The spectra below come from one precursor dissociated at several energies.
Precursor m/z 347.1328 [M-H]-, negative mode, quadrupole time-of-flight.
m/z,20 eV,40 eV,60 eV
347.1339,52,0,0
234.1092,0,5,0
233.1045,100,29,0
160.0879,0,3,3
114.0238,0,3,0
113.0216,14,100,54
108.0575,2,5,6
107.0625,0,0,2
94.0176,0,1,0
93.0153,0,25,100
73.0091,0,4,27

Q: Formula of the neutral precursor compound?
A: C17H18F2N4O2
Q: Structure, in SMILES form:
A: Cc1nccc(NC2COCCC2NC(=O)c2cccc(F)c2F)n1
Q: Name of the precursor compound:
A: 2,3-difluoro-N-[(3S,4S)-3-[(2-methylpyrimidin-4-yl)amino]oxan-4-yl]benzamide
